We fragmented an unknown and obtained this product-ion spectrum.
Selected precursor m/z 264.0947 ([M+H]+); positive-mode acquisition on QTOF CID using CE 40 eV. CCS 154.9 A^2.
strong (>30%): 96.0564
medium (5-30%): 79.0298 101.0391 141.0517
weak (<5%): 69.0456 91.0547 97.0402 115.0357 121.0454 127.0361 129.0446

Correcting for [M+H]+, the parent compound comes out at 264.0947 - 1.0073 = 263.0874 Da.
Of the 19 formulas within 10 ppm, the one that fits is C13H11F2N3O (+1.5 ppm, RDBE 9).
Explaining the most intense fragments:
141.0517 C8H7F2+, loss of C5H5N3O
127.0361 C7H5F2+, loss of C6H7N3O
121.0454 C8H6F+, loss of C5H6FN3O
101.0391 C8H5+, loss of C5H7F2N3O
Substructure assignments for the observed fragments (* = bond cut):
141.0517 *CCc1cccc(F)c1F
127.0361 *Cc1cccc(F)c1F
Output: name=3-(2,3-difluorophenyl)-N-(pyrazin-2-yl)propanamide; formula=C13H11F2N3O; smiles=O=C(CCc1cccc(F)c1F)Nc1cnccn1
